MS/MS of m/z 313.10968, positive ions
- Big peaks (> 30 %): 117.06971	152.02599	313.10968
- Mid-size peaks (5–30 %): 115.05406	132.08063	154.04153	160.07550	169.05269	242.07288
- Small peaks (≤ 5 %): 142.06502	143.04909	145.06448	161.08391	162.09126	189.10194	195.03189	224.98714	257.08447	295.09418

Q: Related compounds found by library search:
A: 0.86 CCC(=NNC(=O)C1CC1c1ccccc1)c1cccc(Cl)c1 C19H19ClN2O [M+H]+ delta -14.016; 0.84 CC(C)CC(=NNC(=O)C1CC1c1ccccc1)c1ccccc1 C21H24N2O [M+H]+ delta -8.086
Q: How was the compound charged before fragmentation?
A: [M+H]+
Q: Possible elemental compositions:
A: C8H15ClF2N8O (-0.4 ppm), C18H17ClN2O (-1.7 ppm), C11H14ClFN8 (+3.2 ppm), C14H18FN2O3P (-4.8 ppm); 24 CHNOPSFCl formulas within 5 ppm
Q: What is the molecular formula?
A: C18H17ClN2O
Q: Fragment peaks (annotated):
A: 152.02599 C8H7ClN+; 117.06971 C9H9+; 115.05406 C9H7+
Q: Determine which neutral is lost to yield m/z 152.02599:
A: C10H11NO
Q: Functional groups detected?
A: amide; benzene ring; aryl chloride
Q: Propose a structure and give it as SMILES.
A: CC(=NNC(=O)C1CC1c1ccccc1)c1ccccc1Cl
Q: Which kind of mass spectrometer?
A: Orbitrap ID-X
Q: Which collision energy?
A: NCE 20%
